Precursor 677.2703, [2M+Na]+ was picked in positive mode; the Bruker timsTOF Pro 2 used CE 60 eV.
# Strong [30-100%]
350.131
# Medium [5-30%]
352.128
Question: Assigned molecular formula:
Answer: C17H23ClFNO2
Question: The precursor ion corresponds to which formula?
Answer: C34H46Cl2F2N2NaO4+
Question: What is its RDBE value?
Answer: 6
Question: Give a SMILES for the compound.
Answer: CC1(C(=O)NCC(C)(C)c2ccc(F)cc2Cl)CCOCC1
